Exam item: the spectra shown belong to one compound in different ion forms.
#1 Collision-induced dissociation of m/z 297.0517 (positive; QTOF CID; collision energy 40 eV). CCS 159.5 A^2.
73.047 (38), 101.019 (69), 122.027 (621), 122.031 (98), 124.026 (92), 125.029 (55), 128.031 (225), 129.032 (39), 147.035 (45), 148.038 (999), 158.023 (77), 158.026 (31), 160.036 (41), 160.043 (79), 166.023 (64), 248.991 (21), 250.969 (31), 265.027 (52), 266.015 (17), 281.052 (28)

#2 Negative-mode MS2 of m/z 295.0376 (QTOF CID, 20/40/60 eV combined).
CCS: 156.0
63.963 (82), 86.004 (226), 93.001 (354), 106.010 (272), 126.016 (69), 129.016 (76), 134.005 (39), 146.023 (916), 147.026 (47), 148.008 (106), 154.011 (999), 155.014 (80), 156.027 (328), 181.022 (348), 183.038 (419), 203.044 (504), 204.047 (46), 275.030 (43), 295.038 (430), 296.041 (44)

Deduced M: 296.0444 from 297.0517 as [M+H]+, 296.0449 from 295.0376 as [M-H]-.
{"formula": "C10H11F3N2O3S", "fragments": "from the [M+H]+ precursor, 160.036 C7H5F3N+; 122.027 C3H8NO2S+", "smiles": "Fc1c(NC(=O)CNS(=O)(=O)CC)ccc(F)c1F"}
